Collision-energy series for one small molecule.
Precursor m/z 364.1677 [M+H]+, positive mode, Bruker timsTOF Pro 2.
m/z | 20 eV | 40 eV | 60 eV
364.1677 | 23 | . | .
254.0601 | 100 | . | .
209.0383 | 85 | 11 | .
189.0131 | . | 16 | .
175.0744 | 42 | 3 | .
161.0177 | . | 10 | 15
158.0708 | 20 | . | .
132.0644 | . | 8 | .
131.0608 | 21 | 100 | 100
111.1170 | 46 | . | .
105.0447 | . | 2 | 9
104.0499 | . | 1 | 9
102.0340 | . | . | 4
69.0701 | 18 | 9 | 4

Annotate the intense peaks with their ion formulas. 189.0131 C9H5N2OS+; 161.0177 C8H5N2S+; 158.0708 C9H8N3+; 131.0608 C8H7N2+; 111.1170 C8H15+; 69.0701 C5H9+. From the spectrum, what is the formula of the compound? C18H25N3O3S. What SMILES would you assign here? CS(=O)(=O)N(CC(=O)NC1CCCCCCC1)c1cccc(C#N)c1.
